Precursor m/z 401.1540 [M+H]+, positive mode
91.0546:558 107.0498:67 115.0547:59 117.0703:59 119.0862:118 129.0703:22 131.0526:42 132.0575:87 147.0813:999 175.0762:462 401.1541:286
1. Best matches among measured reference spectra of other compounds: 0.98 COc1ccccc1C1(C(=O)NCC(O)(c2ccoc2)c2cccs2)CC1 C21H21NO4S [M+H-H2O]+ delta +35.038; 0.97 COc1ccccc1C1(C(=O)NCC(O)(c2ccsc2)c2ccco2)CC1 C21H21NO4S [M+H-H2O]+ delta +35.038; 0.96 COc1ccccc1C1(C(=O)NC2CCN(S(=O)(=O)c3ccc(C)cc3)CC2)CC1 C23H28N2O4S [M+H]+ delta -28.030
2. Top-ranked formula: C21H24N2O4S
3. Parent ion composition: C21H25N2O4S+
4. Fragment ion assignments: 175.0762 C11H11O2+, 147.0813 C10H11O+, 132.0575 C9H8O+, 119.0862 C9H11+, 91.0546 C7H7+
5. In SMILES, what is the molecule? C1CC1(C(=O)N1CCN(S(C)(=O)=O)c2ccccc2C1)c1ccccc1OC
6. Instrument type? Bruker timsTOF Pro 2
7. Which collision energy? 20/40/60 eV combined
8. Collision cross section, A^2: 187.5
